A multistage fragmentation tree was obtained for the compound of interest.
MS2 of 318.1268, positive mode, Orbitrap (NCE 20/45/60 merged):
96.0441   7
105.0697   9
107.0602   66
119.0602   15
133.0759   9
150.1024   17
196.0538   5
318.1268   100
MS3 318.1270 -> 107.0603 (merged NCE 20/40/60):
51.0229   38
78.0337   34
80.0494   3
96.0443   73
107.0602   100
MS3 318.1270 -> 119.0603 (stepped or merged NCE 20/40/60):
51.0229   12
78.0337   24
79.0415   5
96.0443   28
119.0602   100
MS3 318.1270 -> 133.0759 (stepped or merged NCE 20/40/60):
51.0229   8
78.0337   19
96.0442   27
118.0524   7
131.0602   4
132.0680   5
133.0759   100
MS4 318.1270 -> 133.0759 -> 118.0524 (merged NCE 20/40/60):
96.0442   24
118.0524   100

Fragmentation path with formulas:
C16H20N3O2S+ -(C10H13NO2S)-> C6H7N2+
C16H20N3O2S+ -(C9H13NO2S)-> C7H7N2+
C16H20N3O2S+ -(C8H11NO2S)-> C8H9N2+ -(CH3)-> C7H6N2+
- Determine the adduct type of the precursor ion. [M+H]+
- Formula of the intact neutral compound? C16H19N3O2S
- Proposed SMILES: O=S(=O)(CCc1ccccc1)NC1CN(c2ccccn2)C1
